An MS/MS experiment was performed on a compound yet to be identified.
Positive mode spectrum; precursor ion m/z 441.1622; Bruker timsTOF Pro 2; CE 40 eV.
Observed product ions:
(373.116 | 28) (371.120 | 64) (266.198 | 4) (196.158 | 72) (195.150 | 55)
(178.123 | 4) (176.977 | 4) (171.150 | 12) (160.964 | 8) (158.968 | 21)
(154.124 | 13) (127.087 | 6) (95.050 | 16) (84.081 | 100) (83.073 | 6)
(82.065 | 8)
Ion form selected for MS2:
[M+H]+
Formula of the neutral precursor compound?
C21H29ClN2O4S
Identify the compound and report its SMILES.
O=C(NC1CCN(C(=O)C(C)C)CC1)C1(S(=O)(=O)c2ccc(Cl)cc2)CCCC1
